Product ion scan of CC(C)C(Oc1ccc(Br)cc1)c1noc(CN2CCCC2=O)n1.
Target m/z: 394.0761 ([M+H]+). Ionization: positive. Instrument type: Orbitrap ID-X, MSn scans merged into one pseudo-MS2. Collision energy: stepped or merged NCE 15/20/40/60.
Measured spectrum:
M/Z	Rel. Int.
69.0334	23
70.0650	42
98.0599	100
105.0697	14
126.0547	63
133.0645	35
148.0881	21
269.0285	19
